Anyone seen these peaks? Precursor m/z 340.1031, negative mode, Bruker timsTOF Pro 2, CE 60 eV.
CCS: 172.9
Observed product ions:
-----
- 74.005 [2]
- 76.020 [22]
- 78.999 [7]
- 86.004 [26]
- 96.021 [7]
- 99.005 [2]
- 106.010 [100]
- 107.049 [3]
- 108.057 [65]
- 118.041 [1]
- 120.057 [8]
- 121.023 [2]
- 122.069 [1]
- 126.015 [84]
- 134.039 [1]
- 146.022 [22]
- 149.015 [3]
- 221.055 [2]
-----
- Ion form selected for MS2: [M-H]-
- Exact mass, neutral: 341.1100
- Precursor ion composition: C14H13F3N5O2-
- Exercise: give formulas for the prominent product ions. 146.022 C6H3F3N-; 126.015 C6H2F2N-; 120.057 C6H6N3-; 106.010 C6HFN-; 86.004 C6N-; 76.020 C5H2N-
- Formula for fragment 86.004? C6N-
- Anyone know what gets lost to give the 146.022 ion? C8H10N4O2
- Which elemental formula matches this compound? C14H14F3N5O2
- Rings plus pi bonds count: 9
- Key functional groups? amide, pyridine, trifluoromethyl
- Inferred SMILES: O=C(NCC1CCOC1c1ncn[nH]1)c1ncccc1C(F)(F)F
